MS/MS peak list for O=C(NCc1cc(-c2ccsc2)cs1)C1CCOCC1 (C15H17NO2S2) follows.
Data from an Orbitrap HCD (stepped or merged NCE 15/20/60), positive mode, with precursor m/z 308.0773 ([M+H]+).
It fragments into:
mass/charge | 178.999 | 135.026 | 44.979 | 142.086 | 308.078 | 114.091 | 85.065 | 134.018
Rel. Int. | 100 | 34 | 6 | 5 | 5 | 5 | 4 | 3
